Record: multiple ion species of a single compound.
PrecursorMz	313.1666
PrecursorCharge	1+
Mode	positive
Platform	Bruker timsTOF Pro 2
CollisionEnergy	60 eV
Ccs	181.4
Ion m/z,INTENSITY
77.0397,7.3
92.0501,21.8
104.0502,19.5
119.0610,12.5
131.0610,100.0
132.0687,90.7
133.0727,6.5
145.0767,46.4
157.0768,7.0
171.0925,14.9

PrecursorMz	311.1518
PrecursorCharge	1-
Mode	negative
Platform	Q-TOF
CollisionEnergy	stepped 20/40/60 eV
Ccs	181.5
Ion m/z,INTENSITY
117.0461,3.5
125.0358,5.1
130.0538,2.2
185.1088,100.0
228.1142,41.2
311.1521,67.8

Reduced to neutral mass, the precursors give 312.1593 from 313.1666 as [M+H]+; 312.1591 from 311.1518 as [M-H]-.
Formula: C17H20N4O2
Fragments: from the [M-H]- precursor, 228.1142 C13H14N3O-; 185.1088 C12H13N2-; 125.0358 C5H5N2O2-; 117.0461 C7H5N2-
Smiles: Cc1cc(C(=O)NC(CC(C)C)c2nc3ccccc3[nH]2)on1
Name: N-[1-(1H-1,3-benzodiazol-2-yl)-3-methylbutyl]-3-methyl-1,2-oxazole-5-carboxamide
